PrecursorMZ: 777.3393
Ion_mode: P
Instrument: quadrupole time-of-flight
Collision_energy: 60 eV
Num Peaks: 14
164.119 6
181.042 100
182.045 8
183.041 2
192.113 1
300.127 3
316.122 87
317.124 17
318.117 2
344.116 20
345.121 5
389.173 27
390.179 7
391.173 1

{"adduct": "[2M+H]+", "formula": "C20H25ClN4O2", "name": "5-[3-chloro-4-(propan-2-yl)benzoyl]-N,N,1-trimethyl-1H,4H,5H,6H,7H-pyrazolo[4,3-c]pyridine-4-carboxamide", "smiles": "CC(C)c1ccc(C(=O)N2CCc3c(cnn3C)C2C(=O)N(C)C)cc1Cl"}
